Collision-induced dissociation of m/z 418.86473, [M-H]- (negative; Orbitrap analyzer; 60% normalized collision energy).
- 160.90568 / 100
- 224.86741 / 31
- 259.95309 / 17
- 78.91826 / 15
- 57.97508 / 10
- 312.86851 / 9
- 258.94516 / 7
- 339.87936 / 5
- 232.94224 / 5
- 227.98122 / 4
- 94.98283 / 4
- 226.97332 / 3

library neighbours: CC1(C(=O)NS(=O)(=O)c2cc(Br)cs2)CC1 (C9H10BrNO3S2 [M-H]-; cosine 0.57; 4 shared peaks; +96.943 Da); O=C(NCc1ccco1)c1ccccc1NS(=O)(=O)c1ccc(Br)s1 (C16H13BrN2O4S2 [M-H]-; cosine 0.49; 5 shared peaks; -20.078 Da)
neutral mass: 419.8730
formula: C12H9BrN2O2S4
diagnostic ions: 78.91826 = bromide
groups: aniline nitrogen, sulfonamide, thioether, benzene ring, thiophene, thiazole, aryl bromide
name: Cyto6H6
smiles: CSc1nc2ccc(NS(=O)(=O)c3ccc(Br)s3)cc2s1
